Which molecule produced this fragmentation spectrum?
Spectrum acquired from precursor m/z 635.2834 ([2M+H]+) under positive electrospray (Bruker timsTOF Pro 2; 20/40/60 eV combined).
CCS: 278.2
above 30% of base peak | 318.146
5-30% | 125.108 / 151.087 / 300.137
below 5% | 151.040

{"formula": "C16H19N3O4", "smiles": "CCn1nc(C)c(C(=O)Nc2ccc(C(=O)O)c(OC)c2)c1C"}
